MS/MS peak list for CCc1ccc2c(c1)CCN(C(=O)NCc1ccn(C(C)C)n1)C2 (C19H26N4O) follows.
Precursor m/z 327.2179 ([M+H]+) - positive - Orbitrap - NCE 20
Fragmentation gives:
123.0915 98
162.1277 100
166.0976 74
188.1073 8
284.2137 8
327.2188 12
